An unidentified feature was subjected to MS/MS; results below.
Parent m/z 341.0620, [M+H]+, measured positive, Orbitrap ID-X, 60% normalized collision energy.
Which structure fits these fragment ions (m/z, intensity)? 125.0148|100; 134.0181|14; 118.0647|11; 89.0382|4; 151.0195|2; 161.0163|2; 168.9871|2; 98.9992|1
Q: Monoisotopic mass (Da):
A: 340.0549
Q: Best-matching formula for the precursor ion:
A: C17H14ClN4S+
Q: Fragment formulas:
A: 125.0148 C7H6Cl+, 89.0382 C7H5+
Q: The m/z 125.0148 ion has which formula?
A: C7H6Cl+
Q: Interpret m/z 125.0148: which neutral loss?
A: C10H8N4S
Q: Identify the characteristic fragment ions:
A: 125.0148 = chlorobenzyl
Q: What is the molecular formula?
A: C17H13ClN4S
Q: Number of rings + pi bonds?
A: 13
Q: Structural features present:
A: benzene ring; aryl chloride
Q: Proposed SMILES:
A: Cc1ccc(-c2nnc3sc(Cc4cccc(Cl)c4)nn23)cc1
